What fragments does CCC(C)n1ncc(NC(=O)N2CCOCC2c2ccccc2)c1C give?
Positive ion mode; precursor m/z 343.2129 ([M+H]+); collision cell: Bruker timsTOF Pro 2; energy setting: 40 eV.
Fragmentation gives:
**strong (>30%)** 124.051 [C5H6N3O+]
**medium (5-30%)** 167.093 [C7H11N4O+] 180.114 [C9H14N3O+]
**weak (<5%)** 164.107 [C10H14NO+] 81.045 [C4H5N2+]
CCS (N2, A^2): 185.7
